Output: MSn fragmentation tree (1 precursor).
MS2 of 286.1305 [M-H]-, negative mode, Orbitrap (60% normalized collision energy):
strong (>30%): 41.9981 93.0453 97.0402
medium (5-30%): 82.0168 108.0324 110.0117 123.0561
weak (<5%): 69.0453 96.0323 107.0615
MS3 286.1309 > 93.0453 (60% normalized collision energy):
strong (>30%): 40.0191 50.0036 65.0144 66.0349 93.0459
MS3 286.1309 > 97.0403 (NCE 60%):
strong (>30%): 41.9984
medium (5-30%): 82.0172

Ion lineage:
C14H16N5O2- -(C9H11N3O2)-> C5H5N2-
C14H16N5O2- -(C10H11N3O)-> C4H5N2O-
formula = C14H17N5O2
smiles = Cn1c(C(=O)N2CCN(c3ccncc3)CC2)c[nH]c1=O
